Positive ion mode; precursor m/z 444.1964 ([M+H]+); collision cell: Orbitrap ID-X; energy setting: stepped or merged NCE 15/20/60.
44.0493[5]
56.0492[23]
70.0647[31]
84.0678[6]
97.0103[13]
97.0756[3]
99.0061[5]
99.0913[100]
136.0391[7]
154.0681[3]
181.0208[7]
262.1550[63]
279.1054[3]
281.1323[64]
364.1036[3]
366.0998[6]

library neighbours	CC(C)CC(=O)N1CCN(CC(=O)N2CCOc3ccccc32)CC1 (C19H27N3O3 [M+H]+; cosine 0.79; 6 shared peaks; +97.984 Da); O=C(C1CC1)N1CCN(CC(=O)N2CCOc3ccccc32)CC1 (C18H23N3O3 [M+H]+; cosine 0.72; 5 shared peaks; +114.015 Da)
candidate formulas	C21H34NO5PS (-0.9 ppm), C21H23F2N7O2 (+2.2 ppm), C18H27ClF5N5 (+3.6 ppm); 75 CHNOPSFCl formulas within 5 ppm
formula	C21H23F2N7O2
fragments	281.1323 C12H15F2N6+; 262.1550 C14H20N3O2+; 99.0913 C5H11N2+
smiles	CCOc1ccccc1NC(=O)N1CCN(Cc2nnnn2-c2ccc(F)c(F)c2)CC1
